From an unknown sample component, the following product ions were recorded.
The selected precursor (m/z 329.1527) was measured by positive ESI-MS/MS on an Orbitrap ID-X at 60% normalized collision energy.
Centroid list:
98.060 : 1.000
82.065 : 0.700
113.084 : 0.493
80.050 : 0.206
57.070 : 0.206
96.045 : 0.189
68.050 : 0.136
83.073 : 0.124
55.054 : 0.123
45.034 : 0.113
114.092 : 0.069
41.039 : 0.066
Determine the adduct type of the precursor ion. [M+H]+. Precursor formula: C15H25N2O4S+. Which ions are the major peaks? 113.084 C6H11NO+; 98.060 C5H8NO+; 82.065 C5H8N+. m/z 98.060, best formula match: C5H8NO+. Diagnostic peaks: 57.070 = butyl cation. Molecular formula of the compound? C15H24N2O4S. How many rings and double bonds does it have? 5. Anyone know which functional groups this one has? methoxy, sulfonamide, pyridine, pyrrolidine. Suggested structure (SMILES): C1(OC)CC(COc2cccnc2)N(S(=O)(=O)CC(C)C)C1.
